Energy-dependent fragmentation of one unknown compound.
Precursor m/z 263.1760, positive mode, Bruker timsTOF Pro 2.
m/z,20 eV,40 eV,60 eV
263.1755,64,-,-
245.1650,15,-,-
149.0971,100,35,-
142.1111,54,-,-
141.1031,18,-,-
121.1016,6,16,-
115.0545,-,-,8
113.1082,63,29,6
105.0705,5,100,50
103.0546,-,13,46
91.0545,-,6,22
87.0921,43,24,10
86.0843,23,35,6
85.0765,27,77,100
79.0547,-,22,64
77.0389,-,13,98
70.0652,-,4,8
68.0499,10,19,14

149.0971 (C10H13O+) dominates at low energy and 85.0765 (C4H9N2+) at high energy.
Adduct: [M+H]+. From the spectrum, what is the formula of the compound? C15H22N2O2. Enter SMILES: Cc1ccc(OC(C)C(=O)N2CCNCC2)c(C)c1. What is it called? 2-(2,4-dimethylphenoxy)-1-(piperazin-1-yl)propan-1-one.
